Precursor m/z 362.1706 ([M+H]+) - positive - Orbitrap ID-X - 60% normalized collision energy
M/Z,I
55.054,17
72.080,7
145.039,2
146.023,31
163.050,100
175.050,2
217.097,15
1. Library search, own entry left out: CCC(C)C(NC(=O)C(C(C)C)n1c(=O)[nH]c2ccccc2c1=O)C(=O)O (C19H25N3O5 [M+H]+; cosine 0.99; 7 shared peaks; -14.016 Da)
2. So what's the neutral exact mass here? 361.1638
3. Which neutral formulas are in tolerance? C10H27N5O7S (+0.6 ppm), C18H23N3O5 (-1.2 ppm), C19H24FN3OS (+2.5 ppm), C18H29ClFNOS (-2.5 ppm), C11H20FN9O4 (+3.0 ppm); 31 CHNOPSFCl formulas within 5 ppm
4. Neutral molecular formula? C18H23N3O5
5. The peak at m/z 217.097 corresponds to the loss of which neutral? C6H11NO3
6. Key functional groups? carboxylic acid; amide; benzene ring; pyrimidine
7. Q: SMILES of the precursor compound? CC(C)C(NC(=O)C(C(C)C)n1c(=O)[nH]c2ccccc2c1=O)C(=O)O
